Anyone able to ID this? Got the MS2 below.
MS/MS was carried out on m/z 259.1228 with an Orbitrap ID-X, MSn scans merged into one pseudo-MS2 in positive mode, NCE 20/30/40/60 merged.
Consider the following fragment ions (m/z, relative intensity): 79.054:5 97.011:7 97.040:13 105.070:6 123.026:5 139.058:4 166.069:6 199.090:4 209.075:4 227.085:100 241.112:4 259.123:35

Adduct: [M+H]+
Neutral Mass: 258.1150
Precursor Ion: C10H19N4O2S+
Fragments: 227.085 C10H15N2O2S+; 166.069 C9H12NS+; 123.026 C7H7S+; 97.040 C4H5N2O+; 97.011 C5H5S+
Formula: C10H18N4O2S
Rdbe: 4
Class: Biotin and derivatives
Groups: amide, urea, thioether
Smiles: N1C(=O)NC2C1CSC2CCCCC(=O)NN
